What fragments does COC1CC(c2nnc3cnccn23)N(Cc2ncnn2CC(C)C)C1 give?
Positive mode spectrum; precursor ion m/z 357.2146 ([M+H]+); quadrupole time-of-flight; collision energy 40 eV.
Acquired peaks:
70.040 3 C2H4N3+
80.050 18 C5H6N+
82.040 2 C3H4N3+
112.076 3 C6H10NO+
138.103 5 C7H12N3+
147.067 4 C7H7N4+
149.083 100 C7H9N4+
171.066 3 C9H7N4+
205.145 44 C11H17N4+
237.172 2 C12H21N4O+
CCS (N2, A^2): 187.9
